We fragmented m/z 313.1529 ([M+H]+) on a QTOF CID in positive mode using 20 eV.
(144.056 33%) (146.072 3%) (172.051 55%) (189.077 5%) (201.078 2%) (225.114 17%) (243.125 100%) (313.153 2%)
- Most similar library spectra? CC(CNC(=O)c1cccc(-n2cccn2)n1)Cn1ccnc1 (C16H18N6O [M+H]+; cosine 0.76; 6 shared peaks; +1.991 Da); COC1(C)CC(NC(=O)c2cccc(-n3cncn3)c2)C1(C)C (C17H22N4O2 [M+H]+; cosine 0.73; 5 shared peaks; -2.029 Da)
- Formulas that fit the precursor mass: C11H17FN8O2 (-0.7 ppm), C13H20F4N2O2 (-1.5 ppm), C14H16N8O (+2.9 ppm), C8H18F2N8O3 (-4.4 ppm); 36 CHNOPSFCl formulas within 10 ppm
- What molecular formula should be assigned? C14H16N8O
- What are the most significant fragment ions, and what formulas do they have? 243.125 C13H15N4O+; 225.114 C13H13N4+; 189.077 C9H9N4O+; 172.051 C9H6N3O+; 144.056 C8H6N3+
- Deduced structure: CCCC(NC(=O)c1cccc(-n2cccn2)n1)c1nnn[nH]1
